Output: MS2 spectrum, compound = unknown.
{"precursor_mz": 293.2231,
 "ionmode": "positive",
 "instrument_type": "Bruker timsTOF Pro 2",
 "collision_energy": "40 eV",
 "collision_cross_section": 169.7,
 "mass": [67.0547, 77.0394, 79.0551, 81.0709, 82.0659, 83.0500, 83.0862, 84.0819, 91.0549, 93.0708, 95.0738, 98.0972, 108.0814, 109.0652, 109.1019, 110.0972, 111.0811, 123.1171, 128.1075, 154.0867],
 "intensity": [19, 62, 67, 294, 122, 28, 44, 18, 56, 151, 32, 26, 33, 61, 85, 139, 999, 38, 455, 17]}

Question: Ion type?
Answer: [M+H]+
Question: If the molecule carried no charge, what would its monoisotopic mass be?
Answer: 292.2151
Question: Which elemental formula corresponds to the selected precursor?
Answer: C17H29N2O2+
Question: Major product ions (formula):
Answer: 128.1075 C7H14NO+, 111.0811 C7H11O+, 110.0972 C7H12N+, 109.1019 C8H13+, 93.0708 C7H9+, 82.0659 C5H8N+, 81.0709 C6H9+, 79.0551 C6H7+
Question: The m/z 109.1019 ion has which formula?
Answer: C8H13+
Question: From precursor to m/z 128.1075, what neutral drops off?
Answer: C10H15NO
Question: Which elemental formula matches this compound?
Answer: C17H28N2O2
Question: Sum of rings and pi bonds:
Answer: 5
Question: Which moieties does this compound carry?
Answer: urea
Question: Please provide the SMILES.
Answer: C(NC(=O)NC1CC12CCOCC2)C(C)(C)C1=CCCC1
